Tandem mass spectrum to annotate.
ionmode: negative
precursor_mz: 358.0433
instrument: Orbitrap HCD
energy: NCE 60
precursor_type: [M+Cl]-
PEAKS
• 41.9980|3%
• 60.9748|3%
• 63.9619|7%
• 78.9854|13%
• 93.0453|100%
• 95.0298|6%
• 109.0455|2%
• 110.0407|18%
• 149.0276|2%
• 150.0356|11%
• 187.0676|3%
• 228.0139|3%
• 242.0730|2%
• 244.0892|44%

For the [M+Cl]- case the neutral comes to 358.0433 - 34.9694 = 323.0739 Da.
Mass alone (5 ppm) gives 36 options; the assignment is C14H14FN3O3S, error -0.3 ppm, RDBE 9.
Here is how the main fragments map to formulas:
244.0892 C13H11FN3O-, loss of CH3ClO2S
150.0356 C8H5FNO-, loss of C6H9ClN2O2S
110.0407 C6H5FN-, loss of C8H9ClN2O3S
95.0298 C6H4F-, loss of C8H10ClN3O3S
93.0453 C5H5N2-, loss of C9H9ClFNO3S
78.9854 CH3O2S-, loss of C13H11ClFN3O
63.9619 O2S-, loss of C14H14ClFN3O
Rough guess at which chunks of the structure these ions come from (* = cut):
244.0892 *N(CC(=O)Nc1cccnc1)c1cccc(F)c1
150.0356 *C(=O)CN(*)c1cccc(F)c1
110.0407 *N(*)c1cccc(F)c1
95.0298 *c1cccc(F)c1
Candidate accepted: CS(=O)(=O)N(CC(=O)Nc1cccnc1)c1cccc(F)c1, C14H14FN3O3S.
